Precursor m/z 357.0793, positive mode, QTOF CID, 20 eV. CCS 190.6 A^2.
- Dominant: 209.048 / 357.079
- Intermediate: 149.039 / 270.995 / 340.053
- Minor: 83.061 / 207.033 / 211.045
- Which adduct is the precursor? [M+H]+
- Give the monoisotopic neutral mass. 356.0710
- Precursor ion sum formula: C14H18ClN4O3S+
- What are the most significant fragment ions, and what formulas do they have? 340.053 C14H15ClN3O3S+; 270.995 C10H8ClN2O3S+; 209.048 C10H10ClN2O+
- Propose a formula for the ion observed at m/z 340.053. C14H15ClN3O3S+
- What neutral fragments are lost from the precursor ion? H3N (ammonia) to 340.053
- Which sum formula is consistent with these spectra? C14H17ClN4O3S
- From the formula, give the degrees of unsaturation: 8
- List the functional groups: methoxy, primary amine, sulfonamide, benzene ring, pyrrolidine, pyrazole, aryl chloride
- Elucidated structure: COc1ccc(Cl)cc1-n1cc(S(=O)(=O)N2CCC(N)C2)cn1
